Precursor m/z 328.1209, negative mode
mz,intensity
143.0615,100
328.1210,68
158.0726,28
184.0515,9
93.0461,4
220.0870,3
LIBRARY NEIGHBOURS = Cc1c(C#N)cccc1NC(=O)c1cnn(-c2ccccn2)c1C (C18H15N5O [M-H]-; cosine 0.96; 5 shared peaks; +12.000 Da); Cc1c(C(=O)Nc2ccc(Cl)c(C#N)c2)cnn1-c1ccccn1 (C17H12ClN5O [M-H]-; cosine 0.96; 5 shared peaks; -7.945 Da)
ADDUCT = [M-H]-
NEUTRAL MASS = 329.1277
CANDIDATE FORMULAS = C19H15N5O (+1.6 ppm), C10H18F3N5O4 (-8.8 ppm), C13H19F4NO4 (+9.6 ppm); 44 CHNOPSFCl formulas within 10 ppm
FORMULA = C19H15N5O
GROUPS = amide; benzene ring; pyridine; pyrazole
SMILES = Cc1c(C(=O)Nc2cnc3ccccc3c2)cnn1-c1ccccn1
INSTRUMENT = Bruker timsTOF Pro 2
COLLISION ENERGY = 20 eV
CCS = 183.8
